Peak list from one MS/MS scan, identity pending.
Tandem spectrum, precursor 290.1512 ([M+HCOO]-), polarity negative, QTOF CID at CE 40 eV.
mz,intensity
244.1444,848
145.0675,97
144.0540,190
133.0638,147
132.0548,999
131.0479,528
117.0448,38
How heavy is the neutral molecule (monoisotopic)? 245.1528
Give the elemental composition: C14H19N3O
Structural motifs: aniline nitrogen; benzene ring; imidazole
Which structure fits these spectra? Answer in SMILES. CC1OCCC1CCNc1nc2ccccc2[nH]1
